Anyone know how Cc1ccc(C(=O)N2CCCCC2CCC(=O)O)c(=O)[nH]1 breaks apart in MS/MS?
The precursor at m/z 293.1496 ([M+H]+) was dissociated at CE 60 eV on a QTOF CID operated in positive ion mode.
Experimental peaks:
1) {140.107, 13%}
2) {136.040, 100%}
3) {123.081, 2%}
4) {122.097, 10%}
5) {108.045, 69%}
6) {96.081, 3%}
7) {95.086, 4%}
8) {94.066, 2%}
9) {81.070, 5%}
10) {81.034, 4%}
11) {80.050, 69%}
12) {79.055, 2%}
CCS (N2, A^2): 164.9
